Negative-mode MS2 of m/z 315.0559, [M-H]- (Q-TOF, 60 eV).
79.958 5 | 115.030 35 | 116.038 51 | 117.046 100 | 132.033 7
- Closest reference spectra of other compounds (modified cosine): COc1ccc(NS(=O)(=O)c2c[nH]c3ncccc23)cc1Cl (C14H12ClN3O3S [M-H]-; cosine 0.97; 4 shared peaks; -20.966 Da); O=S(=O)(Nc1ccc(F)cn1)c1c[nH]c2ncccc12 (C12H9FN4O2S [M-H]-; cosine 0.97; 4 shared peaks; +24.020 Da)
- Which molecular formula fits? C14H12N4O3S
- List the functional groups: amide, aniline nitrogen, sulfonamide, benzene ring, pyridine
- Structure, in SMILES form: NC(=O)c1ccccc1NS(=O)(=O)c1c[nH]c2ncccc12
